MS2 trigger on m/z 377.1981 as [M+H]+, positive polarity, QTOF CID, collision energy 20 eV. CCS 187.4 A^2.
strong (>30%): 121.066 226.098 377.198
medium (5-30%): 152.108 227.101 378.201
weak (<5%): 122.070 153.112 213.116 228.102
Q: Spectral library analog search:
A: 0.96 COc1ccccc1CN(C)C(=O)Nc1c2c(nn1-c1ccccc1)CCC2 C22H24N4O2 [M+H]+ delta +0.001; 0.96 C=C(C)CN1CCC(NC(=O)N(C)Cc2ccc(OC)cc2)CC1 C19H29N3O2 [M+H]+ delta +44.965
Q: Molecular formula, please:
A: C22H24N4O2
Q: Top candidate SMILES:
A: COc1ccc(CN(C)C(=O)Nc2c3c(nn2-c2ccccc2)CCC3)cc1
